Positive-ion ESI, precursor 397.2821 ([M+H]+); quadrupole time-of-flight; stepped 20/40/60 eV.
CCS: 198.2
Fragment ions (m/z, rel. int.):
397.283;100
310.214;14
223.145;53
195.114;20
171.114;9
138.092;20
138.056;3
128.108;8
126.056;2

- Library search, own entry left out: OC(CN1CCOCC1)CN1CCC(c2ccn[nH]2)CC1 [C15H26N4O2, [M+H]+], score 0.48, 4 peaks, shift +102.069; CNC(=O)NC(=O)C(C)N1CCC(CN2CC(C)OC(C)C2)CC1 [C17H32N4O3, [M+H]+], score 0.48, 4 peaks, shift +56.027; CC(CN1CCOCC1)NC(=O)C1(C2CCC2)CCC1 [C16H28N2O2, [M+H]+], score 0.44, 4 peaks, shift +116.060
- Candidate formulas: C20H36N4O4 (+2.9 ppm), C14H37N8O3P (+5.6 ppm), C19H40O8 (+6.3 ppm), C20H39ClF2N2O (+7.4 ppm), C17H38ClFN6O (-7.9 ppm); 33 CHNOPSFCl formulas within 10 ppm
- Elemental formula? C20H36N4O4
- What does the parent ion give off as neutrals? C4H9NO (morpholine) to 310.214
- SMILES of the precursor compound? CC(CNC(=O)C1(C(=O)NCC(C)N2CCOCC2)CCC1)N1CCOCC1
- Identified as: N'1,N1-bis[2-(morpholin-4-yl)propyl]cyclobutane-1,1-dicarboxamide
